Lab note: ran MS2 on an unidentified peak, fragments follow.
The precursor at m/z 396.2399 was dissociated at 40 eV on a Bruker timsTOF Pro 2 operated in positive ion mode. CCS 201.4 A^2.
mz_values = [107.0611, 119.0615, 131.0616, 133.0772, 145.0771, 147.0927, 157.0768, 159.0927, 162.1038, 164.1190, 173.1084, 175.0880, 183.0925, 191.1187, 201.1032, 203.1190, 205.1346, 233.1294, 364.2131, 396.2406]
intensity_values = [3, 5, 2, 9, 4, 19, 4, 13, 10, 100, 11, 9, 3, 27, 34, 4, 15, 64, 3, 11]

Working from [M+H]+: M = 396.2399 - 1.0073 = 395.2326 Da.
Searched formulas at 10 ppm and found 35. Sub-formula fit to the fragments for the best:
C22H29N5O2 +1.3 ppm, 100%
C17H30ClN9 +3.4 ppm, 98%
C19H33N5O2S -7.3 ppm, 99%
C20H28F3N5 +7.4 ppm, 99%
C17H27F2N9 -7.9 ppm, 99%
C22H29N5O2 accounts for m/z 364.2131 as C21H26N5O+, something the runner-up C20H28F3N5 cannot do.
Scoring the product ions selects C22H29N5O2 (mass error +1.3 ppm, RDBE 11).
How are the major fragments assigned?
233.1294 C13H17N2O2+, loss of C9H13N3
205.1346 C12H17N2O+, loss of C10H13N3O
201.1032 C12H13N2O+, loss of C10H17N3O
191.1187 C11H15N2O+, loss of C11H15N3O
173.1084 C11H13N2+, loss of C11H17N3O2
164.1190 C9H14N3+, loss of C13H16N2O2
162.1038 C9H12N3+, loss of C13H18N2O2
159.0927 C10H11N2+, loss of C12H19N3O2
147.0927 C9H11N2+, loss of C13H19N3O2
Taken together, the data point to COCCn1nccc1C12CCC(C1)C2C(=O)N1CCC(c2ncccn2)CC1 (C22H29N5O2).
